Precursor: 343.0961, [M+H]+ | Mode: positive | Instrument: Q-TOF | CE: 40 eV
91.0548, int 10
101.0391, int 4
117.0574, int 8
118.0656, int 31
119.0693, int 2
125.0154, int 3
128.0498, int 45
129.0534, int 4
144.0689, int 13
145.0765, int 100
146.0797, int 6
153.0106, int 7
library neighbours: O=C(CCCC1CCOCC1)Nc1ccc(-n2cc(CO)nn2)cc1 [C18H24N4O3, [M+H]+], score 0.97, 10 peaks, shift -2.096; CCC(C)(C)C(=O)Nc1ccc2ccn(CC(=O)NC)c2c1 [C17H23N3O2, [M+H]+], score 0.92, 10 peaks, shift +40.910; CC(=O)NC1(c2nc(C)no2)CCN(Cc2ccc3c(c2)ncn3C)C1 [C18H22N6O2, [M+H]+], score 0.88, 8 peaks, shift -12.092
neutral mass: 342.0884
candidate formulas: C17H15ClN4O2 (+1.4 ppm), C17H23ClOS2 (+2.7 ppm), C11H19ClF4O5 (+9.1 ppm); 104 CHNOPSFCl formulas within 10 ppm
formula: C17H15ClN4O2
precursor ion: C17H16ClN4O2+
fragments: 153.0106 C8H6ClO+; 118.0656 C8H8N+; 117.0574 C8H7N+; 101.0391 C8H5+; 91.0548 C7H7+
diagnostic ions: 125.0154 = chlorobenzyl
groups: amide, alcohol, benzene ring, aryl chloride
smiles: Cc1c(Cl)cccc1C(=O)Nc1ccc(-n2cc(CO)nn2)cc1
